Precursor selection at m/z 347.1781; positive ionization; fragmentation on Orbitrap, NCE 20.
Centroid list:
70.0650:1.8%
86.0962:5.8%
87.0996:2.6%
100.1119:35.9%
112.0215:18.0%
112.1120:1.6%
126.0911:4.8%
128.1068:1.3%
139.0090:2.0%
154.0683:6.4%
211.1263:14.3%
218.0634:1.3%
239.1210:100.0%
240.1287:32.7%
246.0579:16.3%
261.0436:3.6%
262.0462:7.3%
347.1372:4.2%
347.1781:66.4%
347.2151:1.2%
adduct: [M+H]+
formula: C19H26N2O2S
smiles: CCCN(CCC)C(=O)c1sc(COc2ccc(C)cc2)nc1C
